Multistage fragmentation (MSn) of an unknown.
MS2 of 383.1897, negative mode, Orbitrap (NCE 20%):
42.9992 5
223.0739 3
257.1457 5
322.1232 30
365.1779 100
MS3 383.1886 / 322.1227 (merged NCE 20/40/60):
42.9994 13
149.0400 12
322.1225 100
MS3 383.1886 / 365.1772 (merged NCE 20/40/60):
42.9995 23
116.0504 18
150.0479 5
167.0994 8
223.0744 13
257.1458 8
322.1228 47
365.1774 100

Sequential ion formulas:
C19H24BN4O4-, minus C3H9O gives C16H15BN4O3-
C19H24BN4O4-, minus H2O gives C19H22BN4O3-
1. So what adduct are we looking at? [M-H]-
2. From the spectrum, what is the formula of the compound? C19H25BN4O4
3. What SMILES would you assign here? CC(C)CC(NC(=O)C(Cc1ccccc1)NC(=O)c1cnccn1)B(O)O
4. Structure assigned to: Bortezomib
